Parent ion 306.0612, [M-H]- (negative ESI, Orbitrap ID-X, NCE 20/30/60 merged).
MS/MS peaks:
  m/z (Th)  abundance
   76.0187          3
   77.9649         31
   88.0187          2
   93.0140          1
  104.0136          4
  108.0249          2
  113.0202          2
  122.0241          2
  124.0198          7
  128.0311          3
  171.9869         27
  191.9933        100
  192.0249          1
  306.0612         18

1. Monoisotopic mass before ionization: 307.0690
2. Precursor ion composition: C12H14F2NO4S-
3. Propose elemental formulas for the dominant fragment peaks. 191.9933 C6H4F2NO2S-, 171.9869 C6H3FNO2S-, 77.9649 NO2S-
4. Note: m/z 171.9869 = C6H3FNO2S-
5. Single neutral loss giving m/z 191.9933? C6H10O2
6. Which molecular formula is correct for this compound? C12H15F2NO4S
7. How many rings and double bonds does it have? 5
8. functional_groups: carboxylic acid, sulfonamide, benzene ring, aryl fluoride
9. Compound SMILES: CCC(C)(CNS(=O)(=O)c1ccc(F)cc1F)C(=O)O
